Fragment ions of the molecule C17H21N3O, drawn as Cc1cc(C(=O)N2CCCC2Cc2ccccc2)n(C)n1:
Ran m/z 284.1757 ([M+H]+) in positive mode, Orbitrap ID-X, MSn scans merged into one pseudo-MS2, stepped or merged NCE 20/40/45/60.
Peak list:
peak_mz,Intensity,annotation
284.1763,1.00,C17H22N3O+
123.0552,0.87,C6H7N2O+
91.0542,0.47,C7H7+
54.0338,0.30,C3H4N+
188.1070,0.24,C12H14NO+
70.0650,0.22,C4H8N+
117.0698,0.19,C9H9+
65.0385,0.18,C5H5+
97.0759,0.11,C5H9N2+
115.0542,0.08,C9H7+
81.0445,0.06,C4H5N2+
42.0338,0.06,C2H4N+
96.0680,0.05,C5H8N2+
170.0965,0.04,C12H12N+
128.0620,0.03,C10H8+
145.1013,0.03,C11H13+
143.0855,0.03,C11H11+
160.1122,0.03,C11H14N+
63.0229,0.02,C5H3+
80.0368,0.02,C4H4N2+
